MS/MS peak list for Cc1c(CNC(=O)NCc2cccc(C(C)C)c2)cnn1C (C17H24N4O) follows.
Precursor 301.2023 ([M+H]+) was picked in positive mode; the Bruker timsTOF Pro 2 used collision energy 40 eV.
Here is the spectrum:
Dominant [>30%]	109.0765 [C6H9N2+]
Intermediate [5-30%]	97.0766 [C5H9N2+] 152.0824 [C7H10N3O+] 133.1016 [C10H13+]
